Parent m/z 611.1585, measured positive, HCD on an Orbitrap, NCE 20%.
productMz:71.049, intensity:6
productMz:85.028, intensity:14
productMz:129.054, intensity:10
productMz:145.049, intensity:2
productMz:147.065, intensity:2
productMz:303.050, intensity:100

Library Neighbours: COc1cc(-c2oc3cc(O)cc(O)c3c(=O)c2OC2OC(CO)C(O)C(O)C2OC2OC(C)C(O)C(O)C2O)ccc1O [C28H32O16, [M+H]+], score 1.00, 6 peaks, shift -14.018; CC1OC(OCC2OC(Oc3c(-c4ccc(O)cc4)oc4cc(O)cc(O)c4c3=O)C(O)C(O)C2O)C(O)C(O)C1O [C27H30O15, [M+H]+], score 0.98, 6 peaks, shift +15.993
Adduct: [M+H]+
Neutral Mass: 610.1534
Candidate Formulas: C20H26F4N10O4S2 (-0.6 ppm), C24H28ClFN8O6S (-2.1 ppm), C22H30N2O18 (+3.1 ppm), C27H30O16 (-3.5 ppm); 506 CHNOPSFCl formulas within 5 ppm
Formula: C27H30O16
Precursor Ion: C27H31O16+
Class: Phenylpropanoids and polyketides > Flavonoids > Flavonoid glycosides
Np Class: Shikimates and Phenylpropanoids / Flavonoids
Smiles: CC1OC(OCC2OC(Oc3c(-c4ccc(O)c(O)c4)oc4cc(O)cc(O)c4c3=O)C(O)C(O)C2O)C(O)C(O)C1O
Name: RUTIN
Reported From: Hypericum perforatum, Styphnolobium japonicum, Vitis vinifera, Ginkgo biloba, among others
